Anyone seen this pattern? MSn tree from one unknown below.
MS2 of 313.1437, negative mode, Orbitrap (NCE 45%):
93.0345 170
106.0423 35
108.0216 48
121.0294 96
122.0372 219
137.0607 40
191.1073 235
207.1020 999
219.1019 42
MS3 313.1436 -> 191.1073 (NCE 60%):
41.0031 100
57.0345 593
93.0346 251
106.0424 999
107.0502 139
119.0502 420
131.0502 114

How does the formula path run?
C19H21O4- -(C7H6O2)-> C12H15O2-
- PRECURSOR_TYPE: [M-H]-
- Formula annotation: C19H22O4
- SMILES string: O=C(CCCCc1ccc(O)cc1)CCc1ccc(O)c(O)c1
